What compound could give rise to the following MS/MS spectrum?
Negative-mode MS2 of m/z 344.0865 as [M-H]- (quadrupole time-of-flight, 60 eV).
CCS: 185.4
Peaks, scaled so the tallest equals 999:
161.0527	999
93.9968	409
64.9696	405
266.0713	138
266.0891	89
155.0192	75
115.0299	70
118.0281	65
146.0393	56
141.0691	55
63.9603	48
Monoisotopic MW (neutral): 345.0947
Which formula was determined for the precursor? C17H15FN3O2S-
Precursor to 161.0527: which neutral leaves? C8H9NO2S
Elemental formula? C17H16FN3O2S
SMILES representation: CNS(=O)(=O)c1cccc(CNc2ccnc3c(F)cccc23)c1
